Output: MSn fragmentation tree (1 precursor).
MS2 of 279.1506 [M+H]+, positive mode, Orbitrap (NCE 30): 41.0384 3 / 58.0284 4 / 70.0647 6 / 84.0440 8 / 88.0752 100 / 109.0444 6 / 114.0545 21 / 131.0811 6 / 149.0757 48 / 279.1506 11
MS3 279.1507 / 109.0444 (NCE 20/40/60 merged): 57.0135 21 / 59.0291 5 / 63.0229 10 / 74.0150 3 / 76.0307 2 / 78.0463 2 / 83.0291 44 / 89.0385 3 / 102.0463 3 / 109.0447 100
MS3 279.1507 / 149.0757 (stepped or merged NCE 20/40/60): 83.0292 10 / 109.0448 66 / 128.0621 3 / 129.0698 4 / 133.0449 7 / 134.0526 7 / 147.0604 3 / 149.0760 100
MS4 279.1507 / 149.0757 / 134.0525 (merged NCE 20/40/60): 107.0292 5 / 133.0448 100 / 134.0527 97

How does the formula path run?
C15H20FN2O2+, minus C8H14N2O2 gives C7H6F+
C15H20FN2O2+, minus C5H10N2O2 gives C10H10F+, minus CH3 gives C9H7F+
{"formula": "C15H19FN2O2", "smiles": "C1C(NC(=O)N2CC(CO)C2)CC1c1ccccc1F"}
